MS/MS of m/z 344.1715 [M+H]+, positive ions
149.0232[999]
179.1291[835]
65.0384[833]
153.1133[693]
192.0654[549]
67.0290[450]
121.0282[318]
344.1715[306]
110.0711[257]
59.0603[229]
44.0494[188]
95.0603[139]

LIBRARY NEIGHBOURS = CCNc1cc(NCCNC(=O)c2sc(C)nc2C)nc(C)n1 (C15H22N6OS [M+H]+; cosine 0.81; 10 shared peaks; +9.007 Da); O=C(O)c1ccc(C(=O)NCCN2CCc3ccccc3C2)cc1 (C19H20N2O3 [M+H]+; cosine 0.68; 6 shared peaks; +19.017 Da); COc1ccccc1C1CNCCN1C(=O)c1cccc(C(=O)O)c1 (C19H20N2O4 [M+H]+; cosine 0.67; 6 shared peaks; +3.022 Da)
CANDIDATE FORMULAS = C17H21N5O3 (-0.6 ppm), C16H29Cl2F2N (-0.8 ppm), C14H30FNO3S2 (-2.6 ppm), C16H25NO7 (+3.3 ppm); 20 CHNOPSFCl formulas within 5 ppm
FORMULA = C17H21N5O3
FRAGMENTS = 192.0654 C10H10NO3+; 179.1291 C9H15N4+; 153.1133 C7H13N4+; 149.0232 C8H5O3+; 65.0384 C5H5+
SMILES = CCNc1cc(NCCNC(=O)c2ccc3c(c2)OCO3)nc(C)n1
INSTRUMENT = Orbitrap ID-X, MSn scans merged into one pseudo-MS2
COLLISION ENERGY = NCE 20/40/45/60 merged
